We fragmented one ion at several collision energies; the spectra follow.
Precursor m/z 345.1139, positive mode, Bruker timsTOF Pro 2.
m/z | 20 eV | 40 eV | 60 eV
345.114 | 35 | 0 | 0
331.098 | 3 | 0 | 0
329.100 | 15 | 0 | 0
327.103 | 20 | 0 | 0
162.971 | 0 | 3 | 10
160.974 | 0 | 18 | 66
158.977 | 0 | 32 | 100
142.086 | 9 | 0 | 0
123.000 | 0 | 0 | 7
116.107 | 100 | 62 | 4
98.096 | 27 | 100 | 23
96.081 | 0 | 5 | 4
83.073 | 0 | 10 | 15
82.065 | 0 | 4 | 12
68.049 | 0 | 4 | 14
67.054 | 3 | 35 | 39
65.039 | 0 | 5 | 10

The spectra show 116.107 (C6H14NO+) as the strongest signal at low energy, with 158.977 (C7H5Cl2+) taking its place at high energy.
Q: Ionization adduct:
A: [M+H]+
Q: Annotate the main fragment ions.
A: 327.103 C16H21Cl2N2O+; 158.977 C7H5Cl2+; 116.107 C6H14NO+; 98.096 C6H12N+; 83.073 C5H9N+; 82.065 C5H8N+; 68.049 C4H6N+; 67.054 C5H7+
Q: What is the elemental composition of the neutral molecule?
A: C16H22Cl2N2O2
Q: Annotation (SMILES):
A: CN(CC1CC(O)C1)C(=O)NCCCc1ccc(Cl)cc1Cl
